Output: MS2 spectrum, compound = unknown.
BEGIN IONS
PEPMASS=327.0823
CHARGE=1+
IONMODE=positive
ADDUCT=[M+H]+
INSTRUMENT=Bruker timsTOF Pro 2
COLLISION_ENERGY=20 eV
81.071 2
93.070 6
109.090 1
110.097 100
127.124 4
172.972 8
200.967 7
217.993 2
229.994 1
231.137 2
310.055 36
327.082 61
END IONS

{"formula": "C13H19BrN4O", "groups": "amide, primary amine, pyrrolidine, pyrazole, aryl bromide", "smiles": "Cn1ncc(Br)c1CC(=O)N1CC(N)C2(CCC2)C1"}
